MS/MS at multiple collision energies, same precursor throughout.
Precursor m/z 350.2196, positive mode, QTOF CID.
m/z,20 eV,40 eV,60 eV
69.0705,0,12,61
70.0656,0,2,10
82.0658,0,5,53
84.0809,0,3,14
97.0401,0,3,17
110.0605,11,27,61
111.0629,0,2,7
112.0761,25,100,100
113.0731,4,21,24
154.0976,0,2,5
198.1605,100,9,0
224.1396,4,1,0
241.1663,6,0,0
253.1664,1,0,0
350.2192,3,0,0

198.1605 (C10H20N3O+) dominates at low energy and 112.0761 (C6H10NO+) at high energy.
{"adduct": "[M+H]+", "fragments": "198.1605 C10H20N3O+; 112.0761 C6H10NO+; 110.0605 C6H8NO+; 97.0401 C4H5N2O+; 84.0809 C5H10N+; 82.0658 C5H8N+; 70.0656 C4H8N+; 69.0705 C5H9+", "formula": "C17H27N5O3", "smiles": "CCc1ncc(CNC(=O)N2CCN(C(=O)N3CCCCC3)CC2)o1", "name": "N-[(2-ethyl-1,3-oxazol-5-yl)methyl]-4-(piperidine-1-carbonyl)piperazine-1-carboxamide"}
